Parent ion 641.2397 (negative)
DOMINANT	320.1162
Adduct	[2M-H]-
Formula	C14H16FN5O3
Instrument	Bruker timsTOF Pro 2
Collision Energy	20 eV
Ccs	251.1
